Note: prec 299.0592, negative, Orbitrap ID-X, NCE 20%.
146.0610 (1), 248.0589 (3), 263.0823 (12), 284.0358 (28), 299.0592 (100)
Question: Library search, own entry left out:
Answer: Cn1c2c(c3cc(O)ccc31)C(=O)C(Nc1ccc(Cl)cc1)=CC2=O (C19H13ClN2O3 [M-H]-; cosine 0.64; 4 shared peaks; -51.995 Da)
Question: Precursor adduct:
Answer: [M-H]-
Question: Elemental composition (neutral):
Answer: C16H13ClN2O2
Question: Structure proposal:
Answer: COc1ccc2[nH]c(C(=O)Nc3ccccc3Cl)cc2c1
Question: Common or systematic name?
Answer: N-(2-chlorophenyl)-5-methoxy-1H-indole-2-carboxamide
